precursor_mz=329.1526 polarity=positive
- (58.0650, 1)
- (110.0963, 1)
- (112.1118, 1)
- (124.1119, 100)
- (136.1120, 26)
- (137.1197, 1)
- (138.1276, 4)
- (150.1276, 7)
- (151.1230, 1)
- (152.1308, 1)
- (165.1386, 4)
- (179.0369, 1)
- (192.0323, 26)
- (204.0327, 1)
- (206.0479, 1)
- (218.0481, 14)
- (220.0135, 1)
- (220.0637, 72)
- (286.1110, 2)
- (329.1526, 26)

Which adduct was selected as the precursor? [M+H]+. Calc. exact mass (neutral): 328.1455. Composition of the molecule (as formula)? C18H21ClN4. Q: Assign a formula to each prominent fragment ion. 220.0637 C11H11ClN3+, 136.1120 C9H14N+, 124.1119 C8H14N+. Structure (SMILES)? Clc1ccc2nc(N3CC(N4CC5CCCC5C4)C3)cnc2c1. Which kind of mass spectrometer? Orbitrap ID-X. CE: 30% (normalized).
